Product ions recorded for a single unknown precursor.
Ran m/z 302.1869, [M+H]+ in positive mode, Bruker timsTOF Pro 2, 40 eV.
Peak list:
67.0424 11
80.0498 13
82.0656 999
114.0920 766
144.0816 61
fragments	144.0816 C10H10N+; 114.0920 C6H12NO+; 82.0656 C5H8N+
formula	C17H23N3O2
rdbe	8
smiles	COC1CC(C(=O)NCCc2c[nH]c3ccccc23)N(C)C1
